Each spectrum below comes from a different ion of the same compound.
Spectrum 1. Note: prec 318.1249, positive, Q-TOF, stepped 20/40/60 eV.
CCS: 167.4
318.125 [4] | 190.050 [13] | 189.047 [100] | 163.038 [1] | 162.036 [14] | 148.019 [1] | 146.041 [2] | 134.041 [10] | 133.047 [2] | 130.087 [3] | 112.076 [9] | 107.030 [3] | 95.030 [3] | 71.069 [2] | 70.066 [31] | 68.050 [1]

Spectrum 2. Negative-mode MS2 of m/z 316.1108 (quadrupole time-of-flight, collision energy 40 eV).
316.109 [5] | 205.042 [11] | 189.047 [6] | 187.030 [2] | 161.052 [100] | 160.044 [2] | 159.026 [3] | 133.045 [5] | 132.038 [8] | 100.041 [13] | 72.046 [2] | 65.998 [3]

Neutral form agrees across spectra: 317.1176 from 318.1249 as [M+H]+, 317.1181 from 316.1108 as [M-H]-.
formula: C16H16FN3O3
fragments: from the [M-H]- precursor, 205.042 C10H6FN2O2-; 189.047 C10H6FN2O-; 161.052 C9H6FN2-; 100.041 C4H6NO2-
smiles: CC(=O)N1CCC(OC(=O)c2c[nH]nc2-c2ccc(F)cc2)C1
